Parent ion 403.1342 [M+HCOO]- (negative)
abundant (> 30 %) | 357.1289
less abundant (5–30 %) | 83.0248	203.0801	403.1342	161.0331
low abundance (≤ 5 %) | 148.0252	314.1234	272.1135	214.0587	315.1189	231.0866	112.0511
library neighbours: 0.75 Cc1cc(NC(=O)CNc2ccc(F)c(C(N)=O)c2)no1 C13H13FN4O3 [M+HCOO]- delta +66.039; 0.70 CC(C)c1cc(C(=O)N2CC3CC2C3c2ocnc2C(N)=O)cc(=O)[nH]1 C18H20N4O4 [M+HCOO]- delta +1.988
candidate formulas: C14H17F3N6O2 (-1.4 ppm), C16H23F5OS (-8.3 ppm), C11H20F6N2O4 (+9.1 ppm), C17H21F3N2OS (+9.3 ppm); 90 CHNOPSFCl formulas within 10 ppm
formula: C14H17F3N6O2
fragments: 357.1289 C14H16F3N6O2-, 203.0801 C9H10F3N2-, 161.0331 C6H4F3N2-, 83.0248 C3H3N2O-
smiles: Cc1nc(CNC(=O)NCC2CCc3nc(C(F)(F)F)cn3C2)no1
instrument: Bruker timsTOF Pro 2
collision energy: stepped 20/40/60 eV
ccs: 188.9
